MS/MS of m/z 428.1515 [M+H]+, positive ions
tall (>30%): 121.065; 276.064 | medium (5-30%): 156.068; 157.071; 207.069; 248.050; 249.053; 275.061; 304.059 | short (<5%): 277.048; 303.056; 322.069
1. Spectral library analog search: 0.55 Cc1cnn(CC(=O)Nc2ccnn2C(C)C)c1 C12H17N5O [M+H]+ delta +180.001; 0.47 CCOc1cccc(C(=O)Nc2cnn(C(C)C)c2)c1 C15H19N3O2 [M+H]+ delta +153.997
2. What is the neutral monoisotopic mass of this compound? 427.1453
3. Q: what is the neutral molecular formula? C23H25NO5S
4. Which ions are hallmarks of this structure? 121.065 = methoxybenzyl
5. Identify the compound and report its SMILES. c1ccc(CC(=O)N(Cc2ccc(OC)cc2)c2cc(OC)c(OC)c(OC)c2)s1
6. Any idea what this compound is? VII-31
7. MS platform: Orbitrap ID-X
8. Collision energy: NCE 60
